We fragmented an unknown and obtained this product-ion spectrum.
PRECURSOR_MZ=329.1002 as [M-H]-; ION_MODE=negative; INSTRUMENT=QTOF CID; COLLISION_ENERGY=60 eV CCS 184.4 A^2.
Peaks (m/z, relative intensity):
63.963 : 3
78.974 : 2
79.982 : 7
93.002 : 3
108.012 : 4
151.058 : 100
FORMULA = C14H22N2O3S2
SMILES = CCS(=O)(=O)NCC(=O)NCc1cc2c(s1)CCCCC2
NAME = N-({4H,5H,6H,7H,8H-cyclohepta[b]thiophen-2-yl}methyl)-2-ethanesulfonamidoacetamide
